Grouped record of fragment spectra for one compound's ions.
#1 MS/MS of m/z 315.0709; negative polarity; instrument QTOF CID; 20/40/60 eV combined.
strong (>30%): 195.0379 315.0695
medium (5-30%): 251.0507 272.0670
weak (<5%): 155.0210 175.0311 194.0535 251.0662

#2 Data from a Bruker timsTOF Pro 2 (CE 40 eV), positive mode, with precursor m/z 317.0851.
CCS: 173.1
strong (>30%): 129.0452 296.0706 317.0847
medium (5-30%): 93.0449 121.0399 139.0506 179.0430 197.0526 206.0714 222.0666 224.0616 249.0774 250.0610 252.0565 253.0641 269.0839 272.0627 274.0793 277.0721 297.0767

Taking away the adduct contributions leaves 316.0782 from 315.0709 as [M-H]-, 316.0778 from 317.0851 as [M+H]+.
Q: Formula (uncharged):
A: C15H10F2N4O2
Q: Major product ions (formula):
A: from the [M+H]+ precursor, 297.0767 C15H10FN4O2+; 296.0706 C15H9FN4O2+; 222.0666 C13H8N3O+; 139.0506 C6H7N2O2+; 129.0452 C8H5N2+
Q: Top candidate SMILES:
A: c1(Oc2nc(C(F)F)nc3ccccc23)cncc(C(N)=O)c1
